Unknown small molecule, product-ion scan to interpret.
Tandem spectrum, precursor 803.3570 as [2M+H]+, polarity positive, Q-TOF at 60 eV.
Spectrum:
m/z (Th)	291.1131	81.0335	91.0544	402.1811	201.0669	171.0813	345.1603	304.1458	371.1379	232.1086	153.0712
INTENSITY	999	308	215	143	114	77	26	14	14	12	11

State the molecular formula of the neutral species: C24H23N3O3. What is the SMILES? n1c(-c2ccc(OC)cc2)c(C(=O)N(C)Cc2ccco2)cn1Cc1ccccc1.
